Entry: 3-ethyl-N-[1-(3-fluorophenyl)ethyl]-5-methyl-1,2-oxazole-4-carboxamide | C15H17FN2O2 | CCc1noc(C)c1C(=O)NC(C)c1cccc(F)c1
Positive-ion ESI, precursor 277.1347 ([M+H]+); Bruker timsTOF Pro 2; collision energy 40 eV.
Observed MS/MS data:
[68.013, 14][C3H2NO+] [77.039, 20][C6H5+] [96.045, 21][C5H6NO+] [102.046, 2][C8H6+] [103.055, 100][C8H7+] [110.060, 2][C6H8NO+] [123.061, 94][C8H8F+] [138.055, 4][C7H8NO2+] [155.082, 4][C7H11N2O2+]
Collision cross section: 162.6
